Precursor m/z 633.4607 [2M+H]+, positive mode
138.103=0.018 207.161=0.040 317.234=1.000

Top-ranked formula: C18H28N4O. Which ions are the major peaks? 317.234 C18H29N4O+, 207.161 C11H19N4+. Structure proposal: CC1(C)CC(C(=O)N2CCCC2c2nnc3n2CCCCC3)C1. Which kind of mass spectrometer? Bruker timsTOF Pro 2. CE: 40 eV. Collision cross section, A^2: 256.9.
